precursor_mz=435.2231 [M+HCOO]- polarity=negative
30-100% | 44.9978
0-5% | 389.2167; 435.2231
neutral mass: 390.2254
formula: C19H34O8
neutral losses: CH2O2 (formic acid from the adduct) to 389.2167
rdbe: 3
np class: Terpenoids / Apocarotenoids / Megastigmanes
smiles: CC(C=CC1(O)C(C)CC(O)CC1(C)C)OC1OC(CO)C(O)C(O)C1O
name: (3S,5R,6S,7E,9x)-7-Megastigmene-3,6,9-triol 9-glucoside
reported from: Sedum sarmentosum, Alangium premnifolium and 4 more
instrument: Orbitrap ID-X
collision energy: NCE 20
